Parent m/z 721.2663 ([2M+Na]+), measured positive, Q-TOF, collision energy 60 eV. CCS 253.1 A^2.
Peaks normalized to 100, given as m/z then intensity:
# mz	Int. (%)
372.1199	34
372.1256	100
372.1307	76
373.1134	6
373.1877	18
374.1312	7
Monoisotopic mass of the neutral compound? 349.1373. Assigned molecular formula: C16H20FN5OS.
